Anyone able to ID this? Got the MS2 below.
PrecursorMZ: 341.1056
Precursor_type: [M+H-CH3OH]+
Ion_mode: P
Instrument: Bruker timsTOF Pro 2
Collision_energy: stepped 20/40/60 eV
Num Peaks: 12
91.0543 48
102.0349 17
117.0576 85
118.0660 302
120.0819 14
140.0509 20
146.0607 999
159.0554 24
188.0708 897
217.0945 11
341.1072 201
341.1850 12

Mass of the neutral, [M+H-CH3OH]+ basis: 341.1056 + 31.0189 = 372.1245 Da
Formula: C20H21ClN2O3, +1.3 ppm, RDBE 11 (one of 113 candidates at 10 ppm).
How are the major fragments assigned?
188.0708 C11H10NO2+, loss of C8H8ClN
146.0607 C9H8NO+, loss of C10H10ClNO
118.0660 C8H8N+, loss of C11H10ClNO2
117.0576 C8H7N+, loss of C11H11ClNO2
91.0543 C7H7+, loss of C12H11ClN2O2; benzyl/tropylium
Fragment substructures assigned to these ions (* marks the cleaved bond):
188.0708 *C(=O)c1ccc2c(c1)CCN2C(C)=O
118.0660 *c1ccc2c(c1)CCN2*
117.0576 *c1ccc2c(c1)CCN2*
Match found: C20H21ClN2O3 / Clc1ccc(C(CNC(=O)c2ccc3c(c2)CCN3C(C)=O)OC)cc1
